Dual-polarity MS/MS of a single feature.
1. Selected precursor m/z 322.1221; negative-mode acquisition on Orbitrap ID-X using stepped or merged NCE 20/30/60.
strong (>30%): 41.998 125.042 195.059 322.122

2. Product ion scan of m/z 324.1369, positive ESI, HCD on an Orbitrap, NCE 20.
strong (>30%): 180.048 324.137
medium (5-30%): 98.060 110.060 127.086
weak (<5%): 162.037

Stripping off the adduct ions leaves 323.1294 from 322.1221 as [M-H]-, 323.1296 from 324.1369 as [M+H]+.
{"formula": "C15H21N3O3S", "fragments": "from the [M+H]+ precursor, 180.048 C9H10NOS+, 127.086 C6H11N2O+, 110.060 C6H8NO+, 98.060 C5H8NO+", "name": "1-(4-cyclopentyl-1,3-thiazole-5-carbonyl)-4-hydroxypiperidine-4-carboxamide", "smiles": "NC(=O)C1(O)CCN(C(=O)c2scnc2C2CCCC2)CC1"}
